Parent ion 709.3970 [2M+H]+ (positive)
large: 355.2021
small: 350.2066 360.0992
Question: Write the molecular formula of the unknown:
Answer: C21H26N2O3
Question: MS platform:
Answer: Bruker timsTOF Pro 2
Question: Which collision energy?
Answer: 20 eV
Question: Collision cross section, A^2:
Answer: 268.1
